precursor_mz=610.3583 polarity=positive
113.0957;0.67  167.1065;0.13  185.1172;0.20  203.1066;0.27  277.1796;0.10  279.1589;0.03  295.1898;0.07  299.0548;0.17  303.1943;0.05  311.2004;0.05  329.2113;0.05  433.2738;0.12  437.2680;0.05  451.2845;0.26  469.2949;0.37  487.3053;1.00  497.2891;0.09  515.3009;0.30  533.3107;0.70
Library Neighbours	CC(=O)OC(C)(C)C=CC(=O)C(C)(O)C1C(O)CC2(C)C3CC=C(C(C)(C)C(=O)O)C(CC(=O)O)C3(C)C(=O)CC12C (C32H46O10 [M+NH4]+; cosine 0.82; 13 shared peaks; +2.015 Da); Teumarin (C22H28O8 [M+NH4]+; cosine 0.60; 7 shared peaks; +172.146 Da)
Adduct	[M+NH4]+
Neutral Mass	592.3247
Formula	C32H48O10
Fragments	533.3107 C30H45O8+, 487.3053 C29H43O6+, 113.0957 C7H13O+
Class	Triterpenoids
Smiles	CC(C)(C(=O)O)C1=CCC2C(C)(C(=O)CC3(C)C(C(C)(O)C(=O)CCC(C)(C)OC(C)=O)C(O)CC23C)C1CC(=O)O
Reported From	Trichosanthes cucumeroides
Instrument	Orbitrap ID-X
Collision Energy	NCE 20%
